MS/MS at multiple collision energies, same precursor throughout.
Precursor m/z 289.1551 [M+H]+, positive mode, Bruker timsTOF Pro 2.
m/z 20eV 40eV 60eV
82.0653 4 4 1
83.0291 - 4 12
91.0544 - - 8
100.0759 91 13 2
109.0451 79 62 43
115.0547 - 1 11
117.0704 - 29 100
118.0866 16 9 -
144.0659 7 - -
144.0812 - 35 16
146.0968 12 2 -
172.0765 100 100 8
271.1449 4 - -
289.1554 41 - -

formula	C16H20N2O3
smiles	Cc1ccc2[nH]c(C(=O)N3CC(O)CC3CO)cc2c1C
